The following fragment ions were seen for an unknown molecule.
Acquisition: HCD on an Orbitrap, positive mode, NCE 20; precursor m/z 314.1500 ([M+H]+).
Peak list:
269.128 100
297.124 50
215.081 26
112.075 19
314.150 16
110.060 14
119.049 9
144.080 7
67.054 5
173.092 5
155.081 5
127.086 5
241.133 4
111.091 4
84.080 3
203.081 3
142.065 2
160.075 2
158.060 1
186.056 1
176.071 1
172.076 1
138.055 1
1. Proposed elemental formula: C17H19N3O3
2. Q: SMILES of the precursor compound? O=C(N)C1CCN(C(=O)c2cc(-c3ccc(C)cc3)on2)CC1
